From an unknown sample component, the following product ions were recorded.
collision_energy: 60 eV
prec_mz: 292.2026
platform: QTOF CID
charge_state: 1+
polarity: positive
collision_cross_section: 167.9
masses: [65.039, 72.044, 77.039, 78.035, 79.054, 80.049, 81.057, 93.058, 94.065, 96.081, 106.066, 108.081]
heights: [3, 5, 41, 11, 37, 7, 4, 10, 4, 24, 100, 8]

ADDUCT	[M+H]+
FORMULA	C16H25N3O2
SMILES	Cc1ncccc1CN1CCCC(O)(CC(=O)N(C)C)C1
NAME	2-{3-hydroxy-1-[(2-methylpyridin-3-yl)methyl]piperidin-3-yl}-N,N-dimethylacetamide
